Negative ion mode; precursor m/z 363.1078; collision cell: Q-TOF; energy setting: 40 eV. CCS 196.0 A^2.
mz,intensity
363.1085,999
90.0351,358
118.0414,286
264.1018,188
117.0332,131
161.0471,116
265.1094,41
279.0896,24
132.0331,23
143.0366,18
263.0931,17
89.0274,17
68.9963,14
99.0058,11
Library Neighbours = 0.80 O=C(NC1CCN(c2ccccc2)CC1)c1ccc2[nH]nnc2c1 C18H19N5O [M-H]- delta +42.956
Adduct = [M-H]-
Candidate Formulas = C17H15F3N4O2 (+1.0 ppm), C10H23F2N4O4PS (+1.4 ppm), C13H22FN4O3PS (+4.5 ppm), C17H20F4O2S (+8.4 ppm), C15H25Cl2F3O2 (-9.0 ppm); 114 CHNOPSFCl formulas within 10 ppm
Formula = C17H15F3N4O2
Groups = amide, benzene ring, trifluoromethyl
Smiles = O=C(NCc1ccc(COCC(F)(F)F)cc1)c1ccc2[nH]nnc2c1
